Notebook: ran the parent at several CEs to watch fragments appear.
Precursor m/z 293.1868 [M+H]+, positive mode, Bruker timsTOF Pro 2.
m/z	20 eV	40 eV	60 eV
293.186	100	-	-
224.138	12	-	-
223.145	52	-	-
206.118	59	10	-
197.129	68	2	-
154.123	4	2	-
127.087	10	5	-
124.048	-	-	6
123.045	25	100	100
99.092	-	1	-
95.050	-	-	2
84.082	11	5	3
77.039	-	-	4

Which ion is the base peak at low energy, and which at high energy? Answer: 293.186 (C16H25N2O3+) and 123.045 (C7H7O2+), respectively.
- What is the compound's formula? C16H24N2O3
- Proposed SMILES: c1oc(C(=O)N2CCCC(NC(=O)C(C)C)C2)c(C)c1C
